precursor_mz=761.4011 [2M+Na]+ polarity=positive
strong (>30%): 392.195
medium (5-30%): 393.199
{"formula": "C21H27N3O3", "fragments": "392.195 C21H27N3NaO3+", "instrument": "Bruker timsTOF Pro 2", "collision_energy": "60 eV", "ccs": "283.5"}
